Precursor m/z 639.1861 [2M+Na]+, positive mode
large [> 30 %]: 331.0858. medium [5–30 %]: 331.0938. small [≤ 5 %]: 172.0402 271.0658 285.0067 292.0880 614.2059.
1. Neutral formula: C15H14F2N2O3
2. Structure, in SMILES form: O=C(c1cc2ccccc2c(=O)[nH]1)N1CC(F)(F)CC1CO
3. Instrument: Bruker timsTOF Pro 2
4. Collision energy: stepped 20/40/60 eV
5. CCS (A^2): 234.6
